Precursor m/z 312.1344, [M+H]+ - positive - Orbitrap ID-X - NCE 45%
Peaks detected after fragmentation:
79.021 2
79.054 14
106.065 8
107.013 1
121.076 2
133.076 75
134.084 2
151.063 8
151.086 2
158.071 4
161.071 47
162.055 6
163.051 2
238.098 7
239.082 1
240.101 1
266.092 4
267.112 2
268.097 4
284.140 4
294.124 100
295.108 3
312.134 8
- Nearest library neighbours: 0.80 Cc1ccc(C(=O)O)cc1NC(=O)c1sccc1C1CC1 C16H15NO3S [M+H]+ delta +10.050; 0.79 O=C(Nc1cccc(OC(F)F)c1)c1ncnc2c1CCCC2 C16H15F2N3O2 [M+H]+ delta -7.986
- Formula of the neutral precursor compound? C17H17N3O3
- Deduce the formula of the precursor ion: C17H18N3O3+
- Structure, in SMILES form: O=C(Nc1ccc2c(c1)OCCO2)c1ncnc2c1CCCC2
